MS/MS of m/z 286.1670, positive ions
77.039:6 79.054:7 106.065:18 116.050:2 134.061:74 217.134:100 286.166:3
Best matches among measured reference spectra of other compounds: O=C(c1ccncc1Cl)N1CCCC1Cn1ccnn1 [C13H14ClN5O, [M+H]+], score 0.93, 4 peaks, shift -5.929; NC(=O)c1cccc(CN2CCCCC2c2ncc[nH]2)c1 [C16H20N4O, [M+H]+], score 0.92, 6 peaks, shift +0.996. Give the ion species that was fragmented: [M+H]+. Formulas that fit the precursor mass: C15H19N5O (+2.7 ppm), C10H19F4N5 (+7.2 ppm), C11H25ClFN3O2 (-7.7 ppm), C12H25F2NO2S (+8.1 ppm); 14 CHNOPSFCl formulas within 10 ppm. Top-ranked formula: C15H19N5O. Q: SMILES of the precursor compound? NC(=O)c1cccc(CN2CCCCC2c2nc[nH]n2)c1. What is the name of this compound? 3-{[2-(1H-1,2,4-triazol-3-yl)piperidin-1-yl]methyl}benzamide. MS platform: Bruker timsTOF Pro 2. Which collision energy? stepped 20/40/60 eV. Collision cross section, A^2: 165.6.
